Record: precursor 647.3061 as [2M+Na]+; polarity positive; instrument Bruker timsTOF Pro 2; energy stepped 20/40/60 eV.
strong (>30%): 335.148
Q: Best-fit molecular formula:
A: C17H20N4O2
Q: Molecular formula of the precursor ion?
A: C34H40N8NaO4+
Q: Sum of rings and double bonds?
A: 10
